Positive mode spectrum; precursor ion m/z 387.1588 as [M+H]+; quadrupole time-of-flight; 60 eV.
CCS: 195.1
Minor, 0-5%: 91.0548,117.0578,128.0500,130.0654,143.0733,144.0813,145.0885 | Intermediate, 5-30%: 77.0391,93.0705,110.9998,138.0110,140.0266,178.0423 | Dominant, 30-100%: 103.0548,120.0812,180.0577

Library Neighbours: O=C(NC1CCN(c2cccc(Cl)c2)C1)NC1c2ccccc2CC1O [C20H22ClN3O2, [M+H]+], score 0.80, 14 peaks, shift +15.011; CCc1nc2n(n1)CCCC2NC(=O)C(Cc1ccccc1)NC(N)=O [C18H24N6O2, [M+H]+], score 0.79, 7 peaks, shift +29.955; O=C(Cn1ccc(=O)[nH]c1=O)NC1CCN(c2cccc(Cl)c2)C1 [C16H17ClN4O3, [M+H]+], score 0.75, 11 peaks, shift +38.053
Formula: C20H23ClN4O2
Precursor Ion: C20H24ClN4O2+
Smiles: NC(=O)NC(Cc1ccccc1)C(=O)NC1CCN(c2ccc(Cl)cc2)C1
Name: 2-(carbamoylamino)-N-[1-(4-chlorophenyl)pyrrolidin-3-yl]-3-phenylpropanamide
